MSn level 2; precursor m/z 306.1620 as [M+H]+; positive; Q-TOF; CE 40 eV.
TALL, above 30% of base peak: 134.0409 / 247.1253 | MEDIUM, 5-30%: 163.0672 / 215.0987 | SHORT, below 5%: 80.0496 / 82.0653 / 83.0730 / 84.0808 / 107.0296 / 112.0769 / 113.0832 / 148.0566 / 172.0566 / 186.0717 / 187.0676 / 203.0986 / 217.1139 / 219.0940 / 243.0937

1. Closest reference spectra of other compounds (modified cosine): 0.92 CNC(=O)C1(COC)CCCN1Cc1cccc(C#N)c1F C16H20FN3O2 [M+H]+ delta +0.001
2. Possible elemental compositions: C7H22F2N7O2P (+2.2 ppm), C16H20FN3O2 (+2.5 ppm), C13H24ClF4N (+4.5 ppm), C10H22F3N3O4 (-5.0 ppm), C11H23N5O3S (+8.4 ppm); 20 CHNOPSFCl formulas within 10 ppm
3. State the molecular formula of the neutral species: C16H20FN3O2
4. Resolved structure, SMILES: CNC(=O)C1(COC)CCCN1Cc1ccc(C#N)c(F)c1
